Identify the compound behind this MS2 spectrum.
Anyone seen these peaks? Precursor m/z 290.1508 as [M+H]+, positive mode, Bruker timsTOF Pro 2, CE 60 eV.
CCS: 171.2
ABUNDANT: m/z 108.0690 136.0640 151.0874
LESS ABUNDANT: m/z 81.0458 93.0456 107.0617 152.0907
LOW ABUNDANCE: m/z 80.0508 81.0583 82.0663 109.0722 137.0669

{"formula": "C15H19N3O3", "smiles": "COc1ccc(O)c(NC(=O)c2cc(C(C)C)n(C)n2)c1"}
